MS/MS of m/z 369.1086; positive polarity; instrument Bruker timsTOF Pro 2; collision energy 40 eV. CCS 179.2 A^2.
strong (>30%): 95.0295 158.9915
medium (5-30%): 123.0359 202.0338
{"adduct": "[M+H]+", "precursor_ion": "C17H19F2N2O3S+", "fragments": "202.0338 C8H9FNO2S+, 158.9915 C6H4FO2S+, 95.0295 C6H4F+", "formula": "C17H18F2N2O3S", "rdbe": "9", "smiles": "c1cc(F)ccc1N(CC)C(=O)CN(C)S(=O)(=O)c1ccc(F)cc1"}
